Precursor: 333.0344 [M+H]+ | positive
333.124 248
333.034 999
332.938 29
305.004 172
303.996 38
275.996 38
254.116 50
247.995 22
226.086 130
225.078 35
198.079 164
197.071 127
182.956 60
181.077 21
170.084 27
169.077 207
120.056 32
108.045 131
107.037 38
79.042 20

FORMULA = C14H13BrN4O
FRAGMENTS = 305.004 C12H10BrN4O+, 303.996 C12H9BrN4O+, 254.116 C14H14N4O+, 226.086 C12H10N4O+, 225.078 C12H9N4O+
NEUTRAL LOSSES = C2H4 (ethylene) to 305.004, Br (a bromine radical) to 254.116
GROUPS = aniline nitrogen, benzene ring, aryl bromide
SMILES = CCOc1ccc(-n2nc3ccc(N)c(Br)c3n2)cc1
INSTRUMENT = Orbitrap ID-X
COLLISION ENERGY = merged NCE 20/45/60
